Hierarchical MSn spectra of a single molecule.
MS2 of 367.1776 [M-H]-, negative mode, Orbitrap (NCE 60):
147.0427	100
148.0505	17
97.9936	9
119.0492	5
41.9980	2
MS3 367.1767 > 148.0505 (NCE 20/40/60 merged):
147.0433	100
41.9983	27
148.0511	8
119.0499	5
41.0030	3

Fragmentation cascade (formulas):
C20H23N4O3- -(C13H17NO2)-> C7H6N3O-
formula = C20H24N4O3
name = N-(tert-butyl)-2-(4-{[(2-oxo-2,3-dihydro-1H-benzimidazol-5-yl)amino]methyl}phenoxy)acetamide
smiles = CC(C)(C)NC(=O)COc1ccc(CNc2ccc3[nH]c(=O)[nH]c3c2)cc1
